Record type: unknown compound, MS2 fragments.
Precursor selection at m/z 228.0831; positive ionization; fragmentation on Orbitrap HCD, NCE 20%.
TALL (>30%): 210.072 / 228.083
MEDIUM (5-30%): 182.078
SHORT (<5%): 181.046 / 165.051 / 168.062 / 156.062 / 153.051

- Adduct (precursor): [M+H]+
- Give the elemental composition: C11H11F2NO2
- In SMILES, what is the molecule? O=C(O)C1CNCC1c1ccc(F)cc1F
- Proper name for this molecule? (3S,4R)-4-(2,4-DIFLUOROPHENYL)PYRROLIDINE-3-CARBOXYLIC ACID
